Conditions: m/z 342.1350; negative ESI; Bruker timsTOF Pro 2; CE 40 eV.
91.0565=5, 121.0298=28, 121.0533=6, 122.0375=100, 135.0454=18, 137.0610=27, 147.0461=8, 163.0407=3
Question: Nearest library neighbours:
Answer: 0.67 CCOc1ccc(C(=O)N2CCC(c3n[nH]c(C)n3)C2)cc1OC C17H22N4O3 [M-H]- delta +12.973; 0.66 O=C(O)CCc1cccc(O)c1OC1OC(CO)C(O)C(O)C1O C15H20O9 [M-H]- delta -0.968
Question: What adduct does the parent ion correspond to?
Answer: [M-H]-
Question: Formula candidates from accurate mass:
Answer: C19H21NO5 (+0.9 ppm), C14H30ClNO2S2 (+4.7 ppm), C20H22FNOS (+4.8 ppm), C12H26FN3O3S2 (+6.7 ppm), C15H22F5NS (+8.6 ppm); 54 CHNOPSFCl formulas within 10 ppm
Question: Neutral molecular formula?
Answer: C19H21NO5
Question: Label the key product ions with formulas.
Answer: 137.0610 C8H9O2-; 122.0375 C7H6O2-; 121.0298 C7H5O2-
Question: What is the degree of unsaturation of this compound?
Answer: 10
Question: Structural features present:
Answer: carboxylic acid, amide, methoxy, benzene ring
Question: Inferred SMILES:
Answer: COc1cc(C)ccc1OCC(=O)NCCc1ccc(C(=O)O)cc1
